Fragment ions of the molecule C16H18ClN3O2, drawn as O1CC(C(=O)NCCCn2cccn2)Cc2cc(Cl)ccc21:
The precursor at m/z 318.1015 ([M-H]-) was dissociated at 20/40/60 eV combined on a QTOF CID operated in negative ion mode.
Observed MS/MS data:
x:167.0272; int:100; label:C9H8ClO- / x:318.1013; int:38; label:C16H17ClN3O2- / x:288.0920; int:25; label:C15H15ClN3O- / x:181.0062; int:7; label:C9H6ClO2- / x:67.0312; int:4; label:C3H3N2- / x:180.0215; int:3; label:C9H7ClNO-
Ion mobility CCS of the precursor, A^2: 177.7
